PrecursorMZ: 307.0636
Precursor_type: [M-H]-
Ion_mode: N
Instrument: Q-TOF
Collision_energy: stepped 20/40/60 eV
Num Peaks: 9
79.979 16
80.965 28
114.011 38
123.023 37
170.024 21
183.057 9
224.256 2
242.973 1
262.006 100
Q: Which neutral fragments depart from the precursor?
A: C2H7N (dimethylamine or ethylamine) to 262.006
Q: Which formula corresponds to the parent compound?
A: C10H17ClN4O3S
Q: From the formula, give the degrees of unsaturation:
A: 4
Q: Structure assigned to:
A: 4-chloro-N-{2-[(dimethylsulfamoyl)amino]ethyl}-1-methyl-1H-pyrrole-2-carboxamide
Q: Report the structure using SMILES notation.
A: C(CNC(=O)c1cc(Cl)cn1C)NS(=O)(=O)N(C)C
